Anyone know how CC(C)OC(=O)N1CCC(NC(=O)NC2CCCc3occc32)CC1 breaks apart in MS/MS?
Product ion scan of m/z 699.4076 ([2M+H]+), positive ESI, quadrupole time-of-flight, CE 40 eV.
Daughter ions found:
+++ >30%: 121.065 [C8H9O+]; 230.151 [C10H20N3O3+]. ++ 5-30%: 213.124 [C10H17N2O3+]; 188.104 [C7H14N3O3+]; 171.076 [C7H11N2O3+]; 127.086 [C6H11N2O+]; 170.093 [C7H12N3O2+]. + <5%: 187.145 [C9H19N2O2+].
CCS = 279.1
